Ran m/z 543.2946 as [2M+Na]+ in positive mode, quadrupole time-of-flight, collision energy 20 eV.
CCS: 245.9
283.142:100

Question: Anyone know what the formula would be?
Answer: C15H20N2O2
Question: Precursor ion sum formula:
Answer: C30H40N4NaO4+
